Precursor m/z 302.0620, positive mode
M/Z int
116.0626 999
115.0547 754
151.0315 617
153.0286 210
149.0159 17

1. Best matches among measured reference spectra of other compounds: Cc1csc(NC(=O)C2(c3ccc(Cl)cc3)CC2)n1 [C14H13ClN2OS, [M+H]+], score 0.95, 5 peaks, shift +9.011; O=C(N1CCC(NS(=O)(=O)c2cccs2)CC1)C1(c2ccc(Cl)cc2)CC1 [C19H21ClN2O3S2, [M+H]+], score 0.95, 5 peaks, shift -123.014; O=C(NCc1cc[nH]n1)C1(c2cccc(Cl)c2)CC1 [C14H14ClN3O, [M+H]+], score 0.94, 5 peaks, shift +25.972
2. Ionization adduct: [M+H]+
3. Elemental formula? C13H16ClNO3S
4. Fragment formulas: 151.0315 C9H8Cl+; 116.0626 C9H8+; 115.0547 C9H7+
5. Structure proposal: CS(=O)(=O)CCNC(=O)C1(c2cccc(Cl)c2)CC1
6. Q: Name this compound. 1-(3-chlorophenyl)-N-(2-methanesulfonylethyl)cyclopropane-1-carboxamide
7. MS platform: Bruker timsTOF Pro 2
8. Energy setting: 40 eV
9. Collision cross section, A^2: 165.7
